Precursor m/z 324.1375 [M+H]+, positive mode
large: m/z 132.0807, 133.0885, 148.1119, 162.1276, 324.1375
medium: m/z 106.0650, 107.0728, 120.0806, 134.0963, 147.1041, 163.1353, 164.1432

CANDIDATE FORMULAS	C15H21N3O3S (-0.4 ppm), C14H23ClFNO4 (+0.8 ppm), C9H22N7O2PS (+2.8 ppm); 19 CHNOPSFCl formulas within 5 ppm
FORMULA	C15H21N3O3S
PRECURSOR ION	C15H22N3O3S+
SMILES	Cc1onc(N)c1S(=O)(=O)N(C)c1ccc(C(C)(C)C)cc1
INSTRUMENT	Orbitrap ID-X, MSn scans merged into one pseudo-MS2
COLLISION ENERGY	NCE 20/30/40/60 merged
